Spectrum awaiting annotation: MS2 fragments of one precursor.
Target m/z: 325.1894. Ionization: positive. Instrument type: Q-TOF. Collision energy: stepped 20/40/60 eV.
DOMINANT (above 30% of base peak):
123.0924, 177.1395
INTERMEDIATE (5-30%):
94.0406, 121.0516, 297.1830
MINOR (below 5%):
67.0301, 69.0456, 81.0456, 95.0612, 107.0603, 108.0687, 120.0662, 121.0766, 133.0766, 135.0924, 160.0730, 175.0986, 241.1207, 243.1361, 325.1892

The [M+H]+ assignment implies a neutral mass of 325.1894 - 1.0073 = 324.1821 Da.
Formula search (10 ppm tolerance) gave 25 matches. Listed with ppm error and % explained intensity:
C13H21FN8O -0.3 ppm, 90%
C15H25ClN6 -2.5 ppm, 89%
C16H20N8 +3.2 ppm, 96%
C15H24N4O4 +7.3 ppm, 95%
Fragments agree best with C16H20N8, which has 11 rings plus double bonds and a +3.2 ppm error.
Peak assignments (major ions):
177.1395 C11H17N2+, loss of C5H4N6
135.0924 C8H11N2+, loss of C8H10N6
123.0924 C7H11N2+, loss of C9H10N6
So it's CC1(C)CN(c2nccn3nnnc23)C1c1nccn1CC1CC1, which fits C16H20N8.
